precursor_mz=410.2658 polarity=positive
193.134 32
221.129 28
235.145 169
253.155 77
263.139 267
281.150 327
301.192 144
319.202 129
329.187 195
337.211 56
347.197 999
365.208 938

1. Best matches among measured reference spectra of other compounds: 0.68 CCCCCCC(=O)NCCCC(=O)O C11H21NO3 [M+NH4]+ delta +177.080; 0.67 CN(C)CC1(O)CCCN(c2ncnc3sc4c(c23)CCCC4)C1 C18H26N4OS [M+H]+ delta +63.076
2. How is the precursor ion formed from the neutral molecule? [M+H]+
3. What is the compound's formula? C21H35N3O5
4. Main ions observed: 365.208 C19H29N2O5+; 347.197 C19H27N2O4+; 329.187 C19H25N2O3+; 281.150 C14H21N2O4+; 263.139 C14H19N2O3+
5. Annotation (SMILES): C1CCC(O)(CC(=O)N2CCN(C(=O)CC3(O)CCCC3)CC2C(=O)N(C)C)C1
6. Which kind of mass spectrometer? Bruker timsTOF Pro 2
7. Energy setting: 20 eV
8. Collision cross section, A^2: 200.3
